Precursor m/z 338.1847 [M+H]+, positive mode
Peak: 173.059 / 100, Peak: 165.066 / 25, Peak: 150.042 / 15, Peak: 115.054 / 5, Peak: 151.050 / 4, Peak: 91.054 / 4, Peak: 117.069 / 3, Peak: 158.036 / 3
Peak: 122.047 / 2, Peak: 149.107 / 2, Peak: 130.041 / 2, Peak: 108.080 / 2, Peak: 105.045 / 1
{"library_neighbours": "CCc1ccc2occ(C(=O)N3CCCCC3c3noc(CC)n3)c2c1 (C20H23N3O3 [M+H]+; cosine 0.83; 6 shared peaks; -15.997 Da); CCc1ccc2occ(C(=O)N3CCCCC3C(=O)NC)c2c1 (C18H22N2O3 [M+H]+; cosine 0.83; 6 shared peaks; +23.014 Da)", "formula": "C20H23N3O2", "fragments": "173.059 C11H9O2+, 117.069 C9H9+, 115.054 C9H7+, 91.054 C7H7+", "smiles": "C1CC(c2cn(C)nc2C)N(C(=O)c2coc3ccc(CC)cc23)C1", "instrument": "Orbitrap ID-X", "collision_energy": "NCE 60%"}
